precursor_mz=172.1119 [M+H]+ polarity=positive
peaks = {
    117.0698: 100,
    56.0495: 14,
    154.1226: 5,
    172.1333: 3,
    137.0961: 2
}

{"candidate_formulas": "C12H13N (-1.0 ppm)", "formula": "C12H13N", "fragments": "117.0698 C9H9+, 56.0495 C3H6N+", "smiles": "C1(NCC#C)CCc2ccccc21", "name": "rasagiline", "instrument": "Orbitrap ID-X", "collision_energy": "NCE 20"}
